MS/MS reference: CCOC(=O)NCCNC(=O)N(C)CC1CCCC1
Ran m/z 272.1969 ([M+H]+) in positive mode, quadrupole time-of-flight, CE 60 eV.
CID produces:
TALL: 83.087 [C6H11+],87.056 [C3H7N2O+]
MEDIUM: 79.055 [C6H7+],81.071 [C6H9+],88.040 [C3H6NO2+]
SHORT: 101.072 [C4H9N2O+],114.128 [C7H16N+]
